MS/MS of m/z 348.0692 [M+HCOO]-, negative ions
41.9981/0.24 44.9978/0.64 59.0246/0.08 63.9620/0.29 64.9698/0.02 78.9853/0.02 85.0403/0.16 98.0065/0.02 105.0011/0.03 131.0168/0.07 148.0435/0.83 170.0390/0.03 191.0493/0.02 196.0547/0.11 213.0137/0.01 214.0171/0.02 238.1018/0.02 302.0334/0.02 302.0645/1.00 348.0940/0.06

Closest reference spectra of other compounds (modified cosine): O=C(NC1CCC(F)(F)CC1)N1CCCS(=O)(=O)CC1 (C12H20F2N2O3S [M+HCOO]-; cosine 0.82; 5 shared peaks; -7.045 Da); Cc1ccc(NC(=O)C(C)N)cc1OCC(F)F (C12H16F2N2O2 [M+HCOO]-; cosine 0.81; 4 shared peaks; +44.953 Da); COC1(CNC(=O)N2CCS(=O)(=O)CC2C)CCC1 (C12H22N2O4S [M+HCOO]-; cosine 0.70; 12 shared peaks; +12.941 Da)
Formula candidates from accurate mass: C11H17N3O3S2 (-0.4 ppm), C9H11F2N7OS (-1.3 ppm), C19H13NOS (-2.6 ppm), C11H15ClFN5S (-3.5 ppm); 26 CHNOPSFCl formulas within 5 ppm
Candidate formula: C11H17N3O3S2
Give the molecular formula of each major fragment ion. 302.0645 C11H16N3O3S2-, 196.0547 C8H10N3OS-, 148.0435 C5H10NO2S-, 131.0168 C5H7O2S-, 85.0403 C3H5N2O-, 63.9620 O2S-, 59.0246 CH3N2O-, 41.9981 CNO-
Structurally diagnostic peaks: 41.9981 = cyanate
Which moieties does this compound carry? sulfone; urea; thiazole
Proposed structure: CC1CS(=O)(=O)CCN1C(=O)NCCc1nccs1
Instrument: Orbitrap ID-X
CE: merged NCE 15/20/60
